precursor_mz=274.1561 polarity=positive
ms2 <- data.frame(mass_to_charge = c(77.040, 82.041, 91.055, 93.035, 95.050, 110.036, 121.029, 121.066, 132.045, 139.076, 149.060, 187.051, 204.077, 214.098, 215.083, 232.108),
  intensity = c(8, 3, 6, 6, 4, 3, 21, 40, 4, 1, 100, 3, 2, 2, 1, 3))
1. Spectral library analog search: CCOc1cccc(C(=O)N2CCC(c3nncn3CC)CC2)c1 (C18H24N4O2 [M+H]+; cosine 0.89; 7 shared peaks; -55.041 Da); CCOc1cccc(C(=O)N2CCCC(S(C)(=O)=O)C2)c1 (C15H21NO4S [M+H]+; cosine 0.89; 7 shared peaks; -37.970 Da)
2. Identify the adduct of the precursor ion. [M+H]+
3. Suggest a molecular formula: C15H19N3O2
4. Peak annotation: 149.060 C9H9O2+, 132.045 C8H6NO+, 121.066 C8H9O+, 121.029 C7H5O2+, 95.050 C6H7O+, 93.035 C6H5O+, 91.055 C7H7+, 77.040 C6H5+
5. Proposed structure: CCOc1cccc(C(=O)Nc2cnn(C(C)C)c2)c1
6. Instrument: Bruker timsTOF Pro 2
7. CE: 40 eV
8. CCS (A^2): 175.1
